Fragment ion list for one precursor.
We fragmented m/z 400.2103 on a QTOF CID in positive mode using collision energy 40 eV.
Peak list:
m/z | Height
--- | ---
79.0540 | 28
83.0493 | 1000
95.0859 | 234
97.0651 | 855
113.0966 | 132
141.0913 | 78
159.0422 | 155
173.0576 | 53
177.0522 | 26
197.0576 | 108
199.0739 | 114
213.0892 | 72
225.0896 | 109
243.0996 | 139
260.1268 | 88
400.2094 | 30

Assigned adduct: [M+H]+. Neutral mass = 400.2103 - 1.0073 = 399.2030 Da.
Accurate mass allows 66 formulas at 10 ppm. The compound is C21H28F3NO3 (+2.2 ppm, 7 rings plus double bonds).
Explaining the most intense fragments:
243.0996 C13H14F3O+, loss of C8H15NO2
159.0422 C8H6F3+, loss of C13H23NO3
97.0651 C6H9O+, loss of C15H20F3NO2
95.0859 C7H11+, loss of C14H18F3NO3
83.0493 C5H7O+, loss of C16H22F3NO2
So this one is 2-(oxan-4-yl)-N-({4-[3-(trifluoromethyl)phenyl]oxan-4-yl}methyl)propanamide, C21H28F3NO3, with SMILES CC(C(=O)NCC1(c2cccc(C(F)(F)F)c2)CCOCC1)C1CCOCC1.
